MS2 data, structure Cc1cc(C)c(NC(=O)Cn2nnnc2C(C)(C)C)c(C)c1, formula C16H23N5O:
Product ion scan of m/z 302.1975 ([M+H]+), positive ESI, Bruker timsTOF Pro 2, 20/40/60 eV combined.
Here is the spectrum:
strong (>30%): 132.081 133.089 148.112 161.084 176.108 302.198
medium (5-30%): 91.054 134.096
Collision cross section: 179.6
